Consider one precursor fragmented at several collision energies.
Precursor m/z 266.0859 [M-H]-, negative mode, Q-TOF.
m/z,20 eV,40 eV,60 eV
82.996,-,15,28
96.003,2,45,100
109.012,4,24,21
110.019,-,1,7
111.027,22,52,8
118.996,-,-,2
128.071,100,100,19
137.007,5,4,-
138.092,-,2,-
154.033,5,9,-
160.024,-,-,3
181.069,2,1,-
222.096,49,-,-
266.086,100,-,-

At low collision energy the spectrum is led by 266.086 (C13H16NO3S-); at high energy, 96.003 (C5H4S-) takes over.
- Fragment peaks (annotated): 222.096 C12H16NOS-, 128.071 C6H10NO2-, 111.027 C6H7S-, 109.012 C6H5S-, 96.003 C5H4S-, 82.996 C4H3S-
- Determine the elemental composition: C13H17NO3S
- What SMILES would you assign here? CC(NC(=O)CCc1ccsc1)(C(=O)O)C1CC1
